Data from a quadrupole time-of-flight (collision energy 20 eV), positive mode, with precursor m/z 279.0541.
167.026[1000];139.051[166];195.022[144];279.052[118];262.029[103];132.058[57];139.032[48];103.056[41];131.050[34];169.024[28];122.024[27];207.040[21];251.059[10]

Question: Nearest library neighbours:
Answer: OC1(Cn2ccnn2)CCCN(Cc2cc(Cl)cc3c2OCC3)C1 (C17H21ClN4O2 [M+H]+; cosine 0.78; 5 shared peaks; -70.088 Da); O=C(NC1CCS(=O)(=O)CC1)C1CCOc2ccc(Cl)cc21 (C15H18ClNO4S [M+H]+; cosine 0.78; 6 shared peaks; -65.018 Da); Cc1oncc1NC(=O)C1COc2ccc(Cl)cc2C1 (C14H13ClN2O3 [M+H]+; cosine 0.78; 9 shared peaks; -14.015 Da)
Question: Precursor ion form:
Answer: [M+H]+
Question: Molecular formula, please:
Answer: C13H11ClN2O3
Question: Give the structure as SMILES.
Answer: O=C(Nc1cnoc1)C1COc2ccc(Cl)cc2C1
